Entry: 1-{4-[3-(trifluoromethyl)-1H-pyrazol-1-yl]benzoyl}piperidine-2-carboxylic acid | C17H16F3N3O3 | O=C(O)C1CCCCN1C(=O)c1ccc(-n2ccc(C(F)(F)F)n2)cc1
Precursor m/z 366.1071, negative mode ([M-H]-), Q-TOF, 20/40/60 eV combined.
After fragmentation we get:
{211.049, 100}[C10H6F3N2-] {366.107, 72}[C17H15F3N3O3-] {135.018, 37}[C4H2F3N2-] {322.116, 30}[C16H15F3N3O-] {225.103, 28}[C14H13N2O-] {320.101, 13}[C16H13F3N3O-]
